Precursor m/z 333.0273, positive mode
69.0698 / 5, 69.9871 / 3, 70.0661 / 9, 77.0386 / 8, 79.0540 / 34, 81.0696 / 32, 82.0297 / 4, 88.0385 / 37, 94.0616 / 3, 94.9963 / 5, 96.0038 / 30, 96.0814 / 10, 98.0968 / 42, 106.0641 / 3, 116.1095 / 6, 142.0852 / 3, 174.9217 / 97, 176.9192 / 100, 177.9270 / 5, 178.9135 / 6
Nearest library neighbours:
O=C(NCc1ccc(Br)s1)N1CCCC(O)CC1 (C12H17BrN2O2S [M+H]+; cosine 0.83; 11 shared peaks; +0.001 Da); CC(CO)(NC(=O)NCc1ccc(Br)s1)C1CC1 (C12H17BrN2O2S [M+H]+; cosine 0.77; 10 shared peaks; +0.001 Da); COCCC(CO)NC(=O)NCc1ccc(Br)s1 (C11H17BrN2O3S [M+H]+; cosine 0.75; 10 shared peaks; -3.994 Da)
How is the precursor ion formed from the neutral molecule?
[M+H]+
Neutral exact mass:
332.0194
What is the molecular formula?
C12H17BrN2O2S
Identify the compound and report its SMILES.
O=C(NCc1sccc1Br)N1CCCC(CO)C1
Which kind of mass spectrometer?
Bruker timsTOF Pro 2
Collision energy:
60 eV
Collision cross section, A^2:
162.1
